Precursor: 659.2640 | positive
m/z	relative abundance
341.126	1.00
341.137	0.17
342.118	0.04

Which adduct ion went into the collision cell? [2M+Na]+. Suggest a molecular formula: C17H19FN2O3. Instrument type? Bruker timsTOF Pro 2. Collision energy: 20/40/60 eV combined. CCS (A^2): 238.0.
